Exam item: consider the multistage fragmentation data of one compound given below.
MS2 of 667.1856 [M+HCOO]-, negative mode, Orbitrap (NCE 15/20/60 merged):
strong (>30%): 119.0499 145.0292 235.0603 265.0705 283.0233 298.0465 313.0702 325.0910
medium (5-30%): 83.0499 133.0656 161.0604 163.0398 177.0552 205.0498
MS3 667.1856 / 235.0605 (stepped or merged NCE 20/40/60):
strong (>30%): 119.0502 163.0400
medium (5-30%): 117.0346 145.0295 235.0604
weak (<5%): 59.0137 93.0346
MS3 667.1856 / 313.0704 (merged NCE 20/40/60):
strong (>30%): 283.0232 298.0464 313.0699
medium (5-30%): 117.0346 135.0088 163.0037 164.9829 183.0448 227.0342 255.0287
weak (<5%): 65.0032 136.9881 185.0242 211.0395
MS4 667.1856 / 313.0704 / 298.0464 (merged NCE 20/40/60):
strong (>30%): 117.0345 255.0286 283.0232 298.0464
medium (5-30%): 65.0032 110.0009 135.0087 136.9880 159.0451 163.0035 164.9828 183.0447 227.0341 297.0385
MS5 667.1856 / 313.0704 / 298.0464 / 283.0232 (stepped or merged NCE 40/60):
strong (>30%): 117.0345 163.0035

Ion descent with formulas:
C30H35O17-, minus C18H24O12 gives C12H11O5-
C30H35O17-, minus C13H22O11 gives C17H13O6-, minus CH3 gives C16H10O6-, minus CH3 gives C15H7O6-
What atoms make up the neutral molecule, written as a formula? C29H34O15. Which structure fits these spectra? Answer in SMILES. COc1ccc(-c2cc(=O)c3c(O)c(OC)c(OC4OC(CO)C(O)C(O)C4OC4OC(C)C(O)C(O)C4O)cc3o2)cc1.
